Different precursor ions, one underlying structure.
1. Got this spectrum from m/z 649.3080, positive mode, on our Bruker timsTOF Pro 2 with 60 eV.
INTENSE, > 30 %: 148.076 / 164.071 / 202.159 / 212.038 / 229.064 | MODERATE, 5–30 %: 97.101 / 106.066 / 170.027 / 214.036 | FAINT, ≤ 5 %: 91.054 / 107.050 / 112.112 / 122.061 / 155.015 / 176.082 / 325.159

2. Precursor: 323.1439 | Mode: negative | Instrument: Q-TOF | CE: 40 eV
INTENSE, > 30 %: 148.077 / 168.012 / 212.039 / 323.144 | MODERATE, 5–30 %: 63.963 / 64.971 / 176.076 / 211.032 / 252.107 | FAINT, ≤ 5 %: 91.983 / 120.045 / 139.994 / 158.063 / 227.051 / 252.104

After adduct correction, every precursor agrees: 324.1504 from 649.3080 as [2M+H]+; 324.1512 from 323.1439 as [M-H]-.
Question: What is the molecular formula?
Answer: C16H24N2O3S
Question: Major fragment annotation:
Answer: from the [M-H]- precursor, 252.107 C13H18NO2S-; 212.039 C9H10NO3S-; 168.012 C7H6NO2S-; 148.077 C9H10NO-; 64.971 HO2S-
Question: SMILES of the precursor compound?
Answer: CC(=O)NCc1ccc(S(=O)(=O)NCC2CCCCC2)cc1
